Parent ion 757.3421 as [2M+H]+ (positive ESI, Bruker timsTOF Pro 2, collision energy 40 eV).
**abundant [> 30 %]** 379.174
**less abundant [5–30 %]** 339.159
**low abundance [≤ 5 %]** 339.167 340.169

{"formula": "C19H21F3N4O", "precursor_ion": "C38H43F6N8O2+", "fragments": "379.174 C19H22F3N4O+", "rdbe": "10"}
